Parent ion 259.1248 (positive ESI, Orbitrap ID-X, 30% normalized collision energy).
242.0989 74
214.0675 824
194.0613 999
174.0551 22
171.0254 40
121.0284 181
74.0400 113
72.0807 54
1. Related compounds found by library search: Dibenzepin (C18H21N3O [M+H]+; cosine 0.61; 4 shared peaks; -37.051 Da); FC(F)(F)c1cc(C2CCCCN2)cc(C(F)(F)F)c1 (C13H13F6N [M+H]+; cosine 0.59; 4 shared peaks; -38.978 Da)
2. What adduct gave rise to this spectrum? [M+H]+
3. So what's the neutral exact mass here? 258.1180
4. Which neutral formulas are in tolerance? C7H17ClF2N6 (+1.5 ppm), C12H16F2N2O2 (-1.8 ppm), C14H20ClFO (-4.4 ppm); 6 CHNOPSFCl formulas within 5 ppm
5. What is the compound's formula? C12H16F2N2O2
6. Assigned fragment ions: 242.0989 C12H14F2NO2+, 214.0675 C10H10F2NO2+, 194.0613 C10H9FNO2+, 121.0284 C7H5O2+, 72.0807 C4H10N+
7. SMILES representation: CCNCCNC(=O)c1ccccc1OC(F)F
